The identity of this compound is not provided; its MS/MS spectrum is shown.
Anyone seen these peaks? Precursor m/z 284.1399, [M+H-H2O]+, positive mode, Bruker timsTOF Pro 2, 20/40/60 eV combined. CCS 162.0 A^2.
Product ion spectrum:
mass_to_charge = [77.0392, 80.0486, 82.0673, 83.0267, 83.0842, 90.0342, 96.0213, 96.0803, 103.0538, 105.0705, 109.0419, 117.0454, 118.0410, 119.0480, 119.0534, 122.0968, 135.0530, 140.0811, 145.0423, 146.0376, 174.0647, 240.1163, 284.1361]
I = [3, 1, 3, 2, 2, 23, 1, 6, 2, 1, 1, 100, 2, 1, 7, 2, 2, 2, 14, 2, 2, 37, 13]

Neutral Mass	301.1426
Formula	C16H19N3O3
Rdbe	9
Groups	carboxylic acid, amide, nitrile, pyridine, piperidine
Smiles	OC(=O)CCC1CCCN(C(=O)c2ccc(C#N)c(C)n2)C1
